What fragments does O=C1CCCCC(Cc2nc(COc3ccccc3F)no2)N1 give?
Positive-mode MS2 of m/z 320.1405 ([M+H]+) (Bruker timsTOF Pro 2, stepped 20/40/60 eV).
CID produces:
"Mass","norm. int. [%]"
"67.054","11"
"69.070","12"
"84.081","23"
"112.076","100"
"120.045","9"
"122.040","6"
"137.052","7"
"148.040","7"
"167.063","27"
"189.067","6"
"209.073","6"
"320.141","32"
Ion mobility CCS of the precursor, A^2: 167.7
